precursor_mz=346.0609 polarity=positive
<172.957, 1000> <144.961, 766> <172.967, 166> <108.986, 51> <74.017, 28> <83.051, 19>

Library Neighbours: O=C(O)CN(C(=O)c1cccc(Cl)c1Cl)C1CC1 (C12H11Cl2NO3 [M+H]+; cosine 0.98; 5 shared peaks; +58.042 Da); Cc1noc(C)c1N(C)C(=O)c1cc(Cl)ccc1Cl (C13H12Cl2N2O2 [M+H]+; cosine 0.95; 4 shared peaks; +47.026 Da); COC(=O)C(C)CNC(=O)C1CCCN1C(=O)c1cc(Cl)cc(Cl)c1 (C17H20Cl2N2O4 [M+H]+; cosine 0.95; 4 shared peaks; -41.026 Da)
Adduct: [M+H]+
Neutral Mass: 345.0535
Formula: C15H17Cl2NO4
Groups: carboxylic acid, amide, benzene ring, aryl chloride
Smiles: C(=O)(O)CCN(C(=O)c1cc(Cl)ccc1Cl)C1CCOCC1
Instrument: Bruker timsTOF Pro 2
Collision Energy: 60 eV
Ccs: 170.0
